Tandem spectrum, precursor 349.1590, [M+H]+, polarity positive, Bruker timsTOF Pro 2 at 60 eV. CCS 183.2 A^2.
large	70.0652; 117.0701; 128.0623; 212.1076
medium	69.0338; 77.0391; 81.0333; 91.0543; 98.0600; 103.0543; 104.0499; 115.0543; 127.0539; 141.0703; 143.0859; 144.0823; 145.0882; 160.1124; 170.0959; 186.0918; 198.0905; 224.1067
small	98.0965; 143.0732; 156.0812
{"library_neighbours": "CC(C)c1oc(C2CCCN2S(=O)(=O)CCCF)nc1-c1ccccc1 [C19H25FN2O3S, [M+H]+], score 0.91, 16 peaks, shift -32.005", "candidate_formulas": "C26H20O (+0.9 ppm), C16H29O4PS (-2.0 ppm), C9H26FN6O3PS (+2.4 ppm), C18H24N2O3S (+2.8 ppm), C10H20F4N6O3 (-4.5 ppm); 66 CHNOPSFCl formulas within 10 ppm", "formula": "C18H24N2O3S", "fragments": "224.1067 C15H14NO+, 212.1076 C14H14NO+, 186.0918 C12H12NO+, 170.0959 C12H12N+, 160.1124 C11H14N+, 144.0823 C10H10N+, 104.0499 C7H6N+, 70.0652 C4H8N+", "rdbe": "8", "smiles": "CCS(=O)(=O)N1CCCC1c1nc(-c2ccccc2)c(C(C)C)o1", "name": "2-[1-(ethanesulfonyl)pyrrolidin-2-yl]-4-phenyl-5-(propan-2-yl)-1,3-oxazole"}
